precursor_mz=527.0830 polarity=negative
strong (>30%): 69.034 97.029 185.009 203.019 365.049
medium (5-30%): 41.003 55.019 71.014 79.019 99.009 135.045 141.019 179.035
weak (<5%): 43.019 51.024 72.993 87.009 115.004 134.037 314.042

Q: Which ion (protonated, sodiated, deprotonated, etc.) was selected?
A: [M-H]-
Q: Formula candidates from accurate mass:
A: C25H20O13 (-0.2 ppm), C27H23ClF2N2OS2 (-1.1 ppm), C32H20ClF3S (-4.5 ppm), C16H20Cl2F6N6O3 (+4.7 ppm); 350 CHNOPSFCl formulas within 5 ppm
Q: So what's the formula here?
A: C25H20O13
Q: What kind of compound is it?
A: Tetracarboxylic acids and derivatives
Q: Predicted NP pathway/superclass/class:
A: Shikimates and Phenylpropanoids > Phenylpropanoids (C6-C3) > Cinnamic acids and derivatives
Q: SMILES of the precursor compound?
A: O=C(C=Cc1ccc(O)c(O)c1)OC1C=C(C(=O)O)OC(C(=O)O)C1OC(=O)C=Cc1ccc(O)c(O)c1
Q: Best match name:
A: (2S,3R,4R)-3,4-bis[[(E)-3-(3,4-dihydroxyphenyl)prop-2-enoyl]oxy]-3,4-dihydro-2H-pyran-2,6-dicarboxylic acid
Q: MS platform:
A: Orbitrap ID-X, MSn scans merged into one pseudo-MS2
Q: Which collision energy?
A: merged NCE 15/20/40/60
